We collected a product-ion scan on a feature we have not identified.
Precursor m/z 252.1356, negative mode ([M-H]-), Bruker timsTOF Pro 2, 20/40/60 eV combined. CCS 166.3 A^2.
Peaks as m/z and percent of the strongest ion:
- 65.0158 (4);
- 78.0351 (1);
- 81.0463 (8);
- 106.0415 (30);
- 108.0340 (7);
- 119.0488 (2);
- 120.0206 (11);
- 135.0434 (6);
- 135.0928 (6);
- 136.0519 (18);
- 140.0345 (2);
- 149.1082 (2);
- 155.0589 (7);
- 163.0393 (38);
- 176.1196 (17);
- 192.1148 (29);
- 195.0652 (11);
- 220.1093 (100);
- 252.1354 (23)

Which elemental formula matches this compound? C12H19N3O3. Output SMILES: COC(=O)C(NC(=O)c1cc(C)n[nH]1)C(C)(C)C.
